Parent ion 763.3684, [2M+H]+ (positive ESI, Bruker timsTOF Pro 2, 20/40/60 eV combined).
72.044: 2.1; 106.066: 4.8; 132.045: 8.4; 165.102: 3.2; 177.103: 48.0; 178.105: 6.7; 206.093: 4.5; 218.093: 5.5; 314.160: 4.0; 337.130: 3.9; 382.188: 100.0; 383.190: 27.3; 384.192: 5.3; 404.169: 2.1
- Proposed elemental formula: C20H23N5O3
- Formula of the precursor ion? C40H47N10O6+
- Key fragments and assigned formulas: 382.188 C20H24N5O3+; 337.130 C18H17N4O3+; 218.093 C11H12N3O2+; 206.093 C10H12N3O2+; 177.103 C10H13N2O+; 165.102 C9H13N2O+; 132.045 C8H6NO+; 106.066 C7H8N+
- SMILES: CN(C)C(=O)Nc1ccc(CNC(=O)c2ccnc(NC(=O)C3CC3)c2)cc1
- State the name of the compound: 2-cyclopropaneamido-N-({4-[(dimethylcarbamoyl)amino]phenyl}methyl)pyridine-4-carboxamide
